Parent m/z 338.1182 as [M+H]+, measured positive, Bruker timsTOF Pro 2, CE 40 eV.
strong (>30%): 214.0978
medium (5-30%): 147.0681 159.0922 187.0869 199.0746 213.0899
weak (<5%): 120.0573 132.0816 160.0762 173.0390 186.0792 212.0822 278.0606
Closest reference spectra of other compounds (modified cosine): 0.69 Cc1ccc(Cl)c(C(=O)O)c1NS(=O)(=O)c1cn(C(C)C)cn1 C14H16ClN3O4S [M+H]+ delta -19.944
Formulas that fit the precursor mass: C23H15NO2 (+1.9 ppm), C15H19N3O4S (+3.8 ppm), C11H23F3NO3PS (+6.2 ppm), C12H21ClFN5OS (-8.9 ppm); 67 CHNOPSFCl formulas within 10 ppm
Formula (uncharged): C15H19N3O4S
The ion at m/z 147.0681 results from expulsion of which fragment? C6H11N2O3S
Sum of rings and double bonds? 8
Structural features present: carboxylic acid, aniline nitrogen, sulfonamide, benzene ring, imidazole
Structure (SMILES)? Cc1cc(C)c(C(=O)O)c(NS(=O)(=O)c2cn(C(C)C)cn2)c1
